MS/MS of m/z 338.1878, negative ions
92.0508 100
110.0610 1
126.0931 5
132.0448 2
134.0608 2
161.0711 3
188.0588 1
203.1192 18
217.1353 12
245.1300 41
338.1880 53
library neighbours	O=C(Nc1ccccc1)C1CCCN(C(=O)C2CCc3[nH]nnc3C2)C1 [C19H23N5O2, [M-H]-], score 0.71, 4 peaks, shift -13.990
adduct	[M-H]-
formula	C20H25N3O2
fragments	245.1300 C14H17N2O2-, 217.1353 C13H17N2O-, 203.1192 C12H15N2O-, 126.0931 C7H12NO-, 92.0508 C6H6N-
groups	amide; tertiary amine; benzene ring
smiles	CC(C)CN(CC(=O)Nc1ccccc1)CC(=O)Nc1ccccc1
name	2-[(2-methylpropyl)[(phenylcarbamoyl)methyl]amino]-N-phenylacetamide
instrument	Bruker timsTOF Pro 2
collision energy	20/40/60 eV combined
ccs	186.5
